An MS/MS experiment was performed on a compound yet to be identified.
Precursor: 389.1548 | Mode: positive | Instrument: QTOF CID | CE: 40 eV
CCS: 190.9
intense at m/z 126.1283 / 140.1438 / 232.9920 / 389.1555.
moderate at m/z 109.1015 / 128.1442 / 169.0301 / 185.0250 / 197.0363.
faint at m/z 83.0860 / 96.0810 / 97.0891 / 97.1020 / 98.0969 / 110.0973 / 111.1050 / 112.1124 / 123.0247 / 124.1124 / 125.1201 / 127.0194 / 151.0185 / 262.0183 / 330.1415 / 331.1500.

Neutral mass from [M+H]+: 389.1548 - 1.0073 = 388.1475 Da.
Accurate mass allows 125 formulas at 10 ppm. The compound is C17H25FN2O5S (+1.8 ppm, 6 rings plus double bonds).
Annotated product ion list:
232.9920 C8H6FO5S+, loss of C9H20N2
169.0301 C8H6FO3+, loss of C9H20N2O2S
140.1438 C9H18N+, loss of C8H8FNO5S
128.1442 C8H18N+, loss of C9H8FNO5S
126.1283 C8H16N+, loss of C9H10FNO5S
Observed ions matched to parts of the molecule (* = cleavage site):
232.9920 *S(=O)(=O)c1ccc(OCC(=O)O)c(F)c1
169.0301 *c1ccc(OCC(=O)O)c(F)c1
140.1438 *CC1N(C)CCCC1(C)C
128.1442 *C1N(C)CCCC1(C)C
Result: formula C17H25FN2O5S, SMILES CN1CCCC(C)(C)C1CNS(=O)(=O)c1ccc(OCC(=O)O)c(F)c1
